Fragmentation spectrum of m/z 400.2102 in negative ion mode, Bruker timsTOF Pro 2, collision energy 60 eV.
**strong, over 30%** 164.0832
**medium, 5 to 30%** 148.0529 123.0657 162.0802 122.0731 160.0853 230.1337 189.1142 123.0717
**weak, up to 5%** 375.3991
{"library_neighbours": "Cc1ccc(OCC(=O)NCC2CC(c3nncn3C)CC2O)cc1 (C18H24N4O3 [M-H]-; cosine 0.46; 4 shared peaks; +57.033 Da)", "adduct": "[M+HCOO]-", "formula": "C18H25N7O", "fragments": "164.0832 C8H10N3O-; 148.0529 C7H6N3O-; 123.0657 C5H7N4-", "smiles": "N(C)c1cc(N2CCCC2CNc2ccc(C(=O)N(C)C)cn2)ncn1", "name": "N,N-dimethyl-6-[({1-[6-(methylamino)pyrimidin-4-yl]pyrrolidin-2-yl}methyl)amino]pyridine-3-carboxamide"}
